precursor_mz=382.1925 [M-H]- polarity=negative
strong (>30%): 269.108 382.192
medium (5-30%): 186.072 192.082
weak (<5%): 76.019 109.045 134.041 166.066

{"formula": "C22H26FN3O2", "rdbe": "11", "class": "Organoheterocyclic compounds > Pyridines and derivatives > Phenylpyridines", "smiles": "Cc1c(F)cc(C(=O)NC2CC2)cc1-c1ccc(C(=O)NCC(C)(C)C)cn1", "name": "Losmapimod", "instrument": "Orbitrap ID-X", "collision_energy": "stepped or merged NCE 20/30/60"}
